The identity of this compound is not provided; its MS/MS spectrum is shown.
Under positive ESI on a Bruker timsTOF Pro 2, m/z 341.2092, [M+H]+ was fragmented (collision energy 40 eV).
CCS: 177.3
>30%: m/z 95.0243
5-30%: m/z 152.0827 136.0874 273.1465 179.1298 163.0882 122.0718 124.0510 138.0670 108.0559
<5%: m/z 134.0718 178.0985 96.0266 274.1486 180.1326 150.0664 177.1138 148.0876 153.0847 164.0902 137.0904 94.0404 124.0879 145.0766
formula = C18H24N6O
smiles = O=C(c1ccnn1C1CCCC1)N1CCCN(c2ncccn2)CC1
